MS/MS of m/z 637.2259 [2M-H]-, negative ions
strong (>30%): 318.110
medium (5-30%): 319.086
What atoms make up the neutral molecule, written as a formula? C15H17N3O5. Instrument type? Bruker timsTOF Pro 2. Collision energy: 20 eV. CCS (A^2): 245.3.
